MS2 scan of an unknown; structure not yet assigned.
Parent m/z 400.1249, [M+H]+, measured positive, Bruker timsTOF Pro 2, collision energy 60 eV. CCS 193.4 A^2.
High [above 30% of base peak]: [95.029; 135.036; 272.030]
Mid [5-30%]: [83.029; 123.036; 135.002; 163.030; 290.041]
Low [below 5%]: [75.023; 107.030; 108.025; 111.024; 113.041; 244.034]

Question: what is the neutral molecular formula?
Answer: C19H18FN5O2S
Question: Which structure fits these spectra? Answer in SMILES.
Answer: CNC(=O)C1CCCN1C(=O)c1nc(-c2cccs2)n(-c2ccc(F)cc2)n1
